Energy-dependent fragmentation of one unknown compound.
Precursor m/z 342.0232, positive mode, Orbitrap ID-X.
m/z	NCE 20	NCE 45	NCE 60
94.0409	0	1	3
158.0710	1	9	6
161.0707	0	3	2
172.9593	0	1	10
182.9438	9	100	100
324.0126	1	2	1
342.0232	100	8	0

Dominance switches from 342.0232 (C16H13BrN3O+) to 182.9438 (C7H4BrO+) across the collision energy range.
ADDUCT	[M+H]+
FRAGMENTS	182.9438 C7H4BrO+
FORMULA	C16H12BrN3O
SMILES	c1cn[nH]c1-c1ccc(NC(=O)c2ccc(Br)cc2)cc1
